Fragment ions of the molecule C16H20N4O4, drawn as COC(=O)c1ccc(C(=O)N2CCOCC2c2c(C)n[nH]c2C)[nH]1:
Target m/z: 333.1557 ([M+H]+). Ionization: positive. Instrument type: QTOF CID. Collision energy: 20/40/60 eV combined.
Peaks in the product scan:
# Dominant
237.087 [C11H13N2O4+] / 182.129 [C9H16N3O+] / 163.051 [C8H7N2O2+] / 152.035 [C7H6NO3+] / 120.008 [C6H2NO2+] / 86.061 [C4H8NO+]
# Intermediate
333.156 [C16H21N4O4+] / 205.061 [C10H9N2O3+] / 195.077 [C9H11N2O3+] / 139.087 [C7H11N2O+] / 119.024 [C6H3N2O+] / 97.077 [C5H9N2+] / 92.014 [C5H2NO+]
# Minor
301.130 [C15H17N4O3+] / 123.092 [C7H11N2+] / 121.076 [C7H9N2+] / 110.084 [C6H10N2+] / 109.076 [C6H9N2+] / 91.029 [C5H3N2+]
